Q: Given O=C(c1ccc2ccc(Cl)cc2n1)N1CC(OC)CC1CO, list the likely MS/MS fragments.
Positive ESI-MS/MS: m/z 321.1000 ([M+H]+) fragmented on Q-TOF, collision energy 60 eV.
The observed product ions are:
- Abundant, 30-100%: 127.042 [C9H5N+]	162.011 [C9H5ClN+]
- Less abundant, 5-30%: 82.065 [C5H8N+]	126.034 [C9H4N+]	135.000	154.040
- Low abundance, 0-5%: 67.042 [C4H5N+]	80.050 [C5H6N+]	99.023
Collision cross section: 172.4
